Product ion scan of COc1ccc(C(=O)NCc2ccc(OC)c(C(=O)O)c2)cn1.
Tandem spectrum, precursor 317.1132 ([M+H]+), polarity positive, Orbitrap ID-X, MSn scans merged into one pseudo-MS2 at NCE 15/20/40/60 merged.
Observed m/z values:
51.023 44
77.039 40
95.049 29
105.033 40
136.039 58
151.039 71
165.055 100
299.103 38
